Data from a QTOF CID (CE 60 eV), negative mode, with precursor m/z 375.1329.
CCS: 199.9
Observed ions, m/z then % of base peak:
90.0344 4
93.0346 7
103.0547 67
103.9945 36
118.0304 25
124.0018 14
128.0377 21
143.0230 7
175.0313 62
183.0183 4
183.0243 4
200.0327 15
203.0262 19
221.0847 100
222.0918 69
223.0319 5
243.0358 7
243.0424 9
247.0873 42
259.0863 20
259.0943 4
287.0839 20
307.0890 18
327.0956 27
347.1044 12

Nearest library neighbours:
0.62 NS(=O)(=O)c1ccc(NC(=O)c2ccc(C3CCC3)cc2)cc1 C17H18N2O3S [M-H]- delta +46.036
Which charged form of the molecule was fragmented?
[M-H]-
Which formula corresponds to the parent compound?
C20H19F3N2O2
Formula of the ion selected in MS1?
C20H18F3N2O2-
Assign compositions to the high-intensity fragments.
327.0956 C18H13F2N2O2-, 247.0873 C16H11N2O-, 222.0918 C15H12NO-, 221.0847 C15H11NO-, 175.0313 C9H4FN2O-, 128.0377 C8H4N2-, 103.9945 C3F2NO-, 103.0547 C8H7-
Unsaturation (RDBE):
11
Enter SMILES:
O=C(NCC(F)(F)F)c1ccc(NC(=O)c2ccc(C3CCC3)cc2)cc1
